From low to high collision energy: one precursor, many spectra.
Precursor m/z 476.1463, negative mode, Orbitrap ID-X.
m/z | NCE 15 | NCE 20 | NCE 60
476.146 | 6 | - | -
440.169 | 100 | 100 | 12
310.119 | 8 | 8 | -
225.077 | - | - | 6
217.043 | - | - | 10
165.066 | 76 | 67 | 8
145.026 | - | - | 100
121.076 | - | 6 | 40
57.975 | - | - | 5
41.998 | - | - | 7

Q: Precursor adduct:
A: [M+Cl]-
Q: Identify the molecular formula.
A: C23H22F3N5O
Q: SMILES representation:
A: CN1CCN(c2ccc(-c3cccc(NC(=O)c4ccc(C(F)(F)F)cc4)c3)nn2)CC1
